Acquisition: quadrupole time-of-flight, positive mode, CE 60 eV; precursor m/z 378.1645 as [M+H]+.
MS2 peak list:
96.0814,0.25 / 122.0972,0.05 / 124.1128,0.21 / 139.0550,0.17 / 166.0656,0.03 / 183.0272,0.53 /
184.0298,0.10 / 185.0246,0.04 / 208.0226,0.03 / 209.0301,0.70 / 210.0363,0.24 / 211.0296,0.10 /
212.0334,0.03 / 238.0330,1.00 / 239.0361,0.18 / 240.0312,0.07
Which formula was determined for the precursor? C22H24N3OS+
Identify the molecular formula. C22H23N3OS
Equivalents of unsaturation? 13
What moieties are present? amide, tertiary amine, nitrile, benzene ring, piperidine, pyrrolidine
Candidate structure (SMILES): N#Cc1ccccc1Sc1ccccc1C(=O)NC1CCN2CCCCC12
